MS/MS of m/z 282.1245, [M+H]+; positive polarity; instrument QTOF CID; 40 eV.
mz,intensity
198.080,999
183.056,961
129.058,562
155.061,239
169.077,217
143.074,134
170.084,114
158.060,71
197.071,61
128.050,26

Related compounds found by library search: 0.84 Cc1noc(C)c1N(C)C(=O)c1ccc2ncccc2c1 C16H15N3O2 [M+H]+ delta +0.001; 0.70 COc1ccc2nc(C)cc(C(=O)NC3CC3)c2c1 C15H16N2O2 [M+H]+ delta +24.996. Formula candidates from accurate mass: C8H17ClFN7O (+1.8 ppm), C16H15N3O2 (+2.8 ppm), C14H20NO3P (-3.0 ppm), C8H19N5O4S (+5.2 ppm); 21 CHNOPSFCl formulas within 10 ppm. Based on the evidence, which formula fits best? C16H15N3O2. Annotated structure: C(=O)(c1cccc2ncccc12)N(C)c1c(C)noc1C.
